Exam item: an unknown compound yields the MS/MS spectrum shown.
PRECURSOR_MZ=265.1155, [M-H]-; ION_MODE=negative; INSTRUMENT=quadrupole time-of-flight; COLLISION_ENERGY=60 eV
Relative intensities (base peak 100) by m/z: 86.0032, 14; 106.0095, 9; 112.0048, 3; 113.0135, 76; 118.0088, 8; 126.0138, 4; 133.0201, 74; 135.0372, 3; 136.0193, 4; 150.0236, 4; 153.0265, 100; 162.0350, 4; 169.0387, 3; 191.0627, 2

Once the [M-H]- adduct is accounted for, M = 265.1155 + 1.0073 = 266.1228 Da.
Elemental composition C14H16F2N2O (-1.1 ppm, RDBE 7), picked from 18 formulas within 10 ppm.
Given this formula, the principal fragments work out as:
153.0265 C7H3F2N2-, loss of C7H12O
133.0201 C7H2FN2-, loss of C7H13FO
118.0088 C7HFN-, loss of C7H14FNO
113.0135 C7HN2-, loss of C7H14F2O
106.0095 C6HFN-, loss of C8H14FNO
These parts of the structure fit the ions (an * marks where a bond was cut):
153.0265 *Nc1c(F)cc(C#N)cc1F
Output: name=3,5-difluoro-4-{[2-(hydroxymethyl)-2-methylcyclopentyl]amino}benzonitrile; formula=C14H16F2N2O; smiles=CC1(CO)CCCC1Nc1c(F)cc(C#N)cc1F
